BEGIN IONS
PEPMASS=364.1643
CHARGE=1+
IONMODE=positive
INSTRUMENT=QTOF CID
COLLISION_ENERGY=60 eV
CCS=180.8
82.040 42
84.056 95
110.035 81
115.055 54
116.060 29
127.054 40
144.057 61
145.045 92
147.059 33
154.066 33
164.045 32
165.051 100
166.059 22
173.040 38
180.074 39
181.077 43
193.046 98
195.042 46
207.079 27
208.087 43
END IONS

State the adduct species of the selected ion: [M+H]+
Possible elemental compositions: C16H30ClN3S2 (+0.2 ppm), C14H26FN5OS2 (+2.0 ppm), C19H20F3N3O (+3.2 ppm); 69 CHNOPSFCl formulas within 10 ppm
Formula: C19H20F3N3O
Determine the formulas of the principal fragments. 127.054 C10H7+; 115.055 C9H7+; 110.035 C4H4N3O+; 84.056 C3H6N3+; 82.040 C3H4N3+
Compound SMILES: O=C(Nc1ccnn1C1CCCC1)C1CC1c1ccccc1C(F)(F)F
